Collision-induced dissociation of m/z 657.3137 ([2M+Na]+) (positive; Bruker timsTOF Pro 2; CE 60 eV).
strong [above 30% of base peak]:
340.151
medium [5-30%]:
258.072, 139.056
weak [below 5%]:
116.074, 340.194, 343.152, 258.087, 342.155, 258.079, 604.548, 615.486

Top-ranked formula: C18H23NO4. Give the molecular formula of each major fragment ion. 340.151 C18H23NNaO4+, 258.072 C12H13NNaO4+. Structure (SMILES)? O=C(O)C1CCN(C(=O)c2ccccc2OC2CCCCC2)C1.
